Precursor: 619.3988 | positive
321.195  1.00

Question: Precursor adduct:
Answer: [2M+Na]+
Question: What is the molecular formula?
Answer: C19H26N2O
Question: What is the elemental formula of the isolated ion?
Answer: C38H52N4NaO2+
Question: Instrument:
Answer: Bruker timsTOF Pro 2
Question: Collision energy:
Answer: 40 eV
Question: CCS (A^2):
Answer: 240.1
